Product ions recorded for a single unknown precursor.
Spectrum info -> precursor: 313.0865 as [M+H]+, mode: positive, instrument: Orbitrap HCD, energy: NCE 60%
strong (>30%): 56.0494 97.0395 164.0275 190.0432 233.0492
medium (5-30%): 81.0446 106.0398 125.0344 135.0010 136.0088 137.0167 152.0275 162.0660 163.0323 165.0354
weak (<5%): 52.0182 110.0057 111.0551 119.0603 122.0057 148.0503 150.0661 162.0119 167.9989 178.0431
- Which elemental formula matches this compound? C14H12N6OS
- Putative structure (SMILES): O=C(NC1CN(c2ncnc3ccsc23)C1)c1cnccn1
